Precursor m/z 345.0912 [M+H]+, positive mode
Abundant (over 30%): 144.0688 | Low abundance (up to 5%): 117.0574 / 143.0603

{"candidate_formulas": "C17H16N2O4S (+2.5 ppm), C18H17O5P (+7.4 ppm), C11H21O10P (-9.6 ppm); 103 CHNOPSFCl formulas within 10 ppm", "formula": "C17H16N2O4S", "smiles": "c12ncccc1cccc2NS(=O)(=O)c1cc(OC)ccc1OC", "instrument": "Bruker timsTOF Pro 2", "collision_energy": "40 eV", "ccs": "174.1"}
